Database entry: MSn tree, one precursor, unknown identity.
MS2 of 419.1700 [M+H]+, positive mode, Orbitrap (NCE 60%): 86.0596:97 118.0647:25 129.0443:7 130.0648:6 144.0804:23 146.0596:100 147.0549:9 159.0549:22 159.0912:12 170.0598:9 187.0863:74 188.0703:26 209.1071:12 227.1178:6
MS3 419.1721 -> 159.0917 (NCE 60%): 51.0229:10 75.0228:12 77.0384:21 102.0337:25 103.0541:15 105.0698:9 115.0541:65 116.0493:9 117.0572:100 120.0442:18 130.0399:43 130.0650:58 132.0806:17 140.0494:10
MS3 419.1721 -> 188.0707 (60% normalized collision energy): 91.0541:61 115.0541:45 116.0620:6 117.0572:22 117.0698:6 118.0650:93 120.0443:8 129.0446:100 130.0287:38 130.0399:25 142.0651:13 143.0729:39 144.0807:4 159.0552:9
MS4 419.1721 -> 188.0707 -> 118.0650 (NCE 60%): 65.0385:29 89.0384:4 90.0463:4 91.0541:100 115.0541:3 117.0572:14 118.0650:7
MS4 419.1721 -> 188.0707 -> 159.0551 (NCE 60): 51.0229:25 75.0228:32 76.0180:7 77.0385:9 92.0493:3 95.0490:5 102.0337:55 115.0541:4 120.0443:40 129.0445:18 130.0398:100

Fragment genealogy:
C23H23N4O4+ -(C13H12N2O4)-> C10H11N2+
C23H23N4O4+ -(C12H13N3O2)-> C11H10NO2+ -(C3H2O2)-> C8H8N+
{"formula": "C23H22N4O4", "class": "Organic acids and derivatives > Carboxylic acids and derivatives", "smiles": "[nH]1cc(CC(NC(=O)CCCn2cnc3ccccc3c2=O)C(=O)O)c2ccccc12"}
